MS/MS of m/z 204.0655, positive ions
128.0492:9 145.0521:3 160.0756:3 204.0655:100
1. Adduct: [M+H]+
2. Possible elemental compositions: C11H9NO3 (-0.1 ppm), C9H11F2NS (+1.0 ppm), C6H10ClN5O (+4.1 ppm), C6H12F3NOS (-4.7 ppm), C5H10N5O2P (+5.0 ppm)
3. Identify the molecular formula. C11H9NO3
4. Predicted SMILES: C(=O)(O)c1c(OC)cnc2ccccc12
5. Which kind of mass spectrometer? Orbitrap ID-X
6. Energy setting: 20% (normalized)
